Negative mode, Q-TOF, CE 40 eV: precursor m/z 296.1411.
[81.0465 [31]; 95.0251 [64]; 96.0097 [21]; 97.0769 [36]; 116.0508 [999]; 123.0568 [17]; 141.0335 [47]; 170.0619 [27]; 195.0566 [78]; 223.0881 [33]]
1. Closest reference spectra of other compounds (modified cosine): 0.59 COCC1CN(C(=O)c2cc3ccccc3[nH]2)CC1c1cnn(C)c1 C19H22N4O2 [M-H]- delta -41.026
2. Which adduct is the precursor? [M-H]-
3. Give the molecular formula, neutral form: C17H19N3O2
4. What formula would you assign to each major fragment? 141.0335 C10H5O-, 116.0508 C8H6N-, 95.0251 C4H3N2O-
5. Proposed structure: C#Cc1cccc(NC(=O)CCc2nc(C(C)(C)C)no2)c1
